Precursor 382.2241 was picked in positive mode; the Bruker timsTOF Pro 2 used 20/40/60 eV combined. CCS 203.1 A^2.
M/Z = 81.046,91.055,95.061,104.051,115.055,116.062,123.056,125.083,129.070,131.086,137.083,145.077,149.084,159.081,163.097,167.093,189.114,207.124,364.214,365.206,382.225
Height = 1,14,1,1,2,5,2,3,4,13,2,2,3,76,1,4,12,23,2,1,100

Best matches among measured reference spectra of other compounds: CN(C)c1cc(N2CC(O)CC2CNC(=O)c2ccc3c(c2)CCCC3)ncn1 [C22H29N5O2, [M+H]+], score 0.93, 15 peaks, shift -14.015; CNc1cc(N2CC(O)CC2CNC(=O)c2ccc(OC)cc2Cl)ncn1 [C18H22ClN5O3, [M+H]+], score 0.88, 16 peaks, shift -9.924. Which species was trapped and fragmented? [M+H]+. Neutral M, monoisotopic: 381.2165. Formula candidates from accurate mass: C21H27N5O2 (+0.9 ppm), C21H35NOS2 (+2.1 ppm), C13H32ClN9S (-5.7 ppm), C18H37ClNO3P (-8.2 ppm); 35 CHNOPSFCl formulas within 10 ppm. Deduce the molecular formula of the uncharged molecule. C21H27N5O2. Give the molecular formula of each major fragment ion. 207.124 C10H15N4O+, 159.081 C11H11O+, 91.055 C7H7+. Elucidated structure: CNc1cc(N2CC(O)CC2CNC(=O)c2ccc3c(c2)CCCC3)ncn1.
